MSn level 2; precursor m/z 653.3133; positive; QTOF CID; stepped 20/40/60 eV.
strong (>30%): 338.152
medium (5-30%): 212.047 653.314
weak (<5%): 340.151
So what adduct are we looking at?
[2M+Na]+
Which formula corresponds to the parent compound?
C14H25N3O3S
List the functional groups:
methoxy; sulfonamide; imidazole
Connectivity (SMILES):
COC1(C)CC(N(C)S(=O)(=O)c2cn(C)c(C)n2)C1(C)C
Compound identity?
N-(3-methoxy-2,2,3-trimethylcyclobutyl)-N,1,2-trimethyl-1H-imidazole-4-sulfonamide
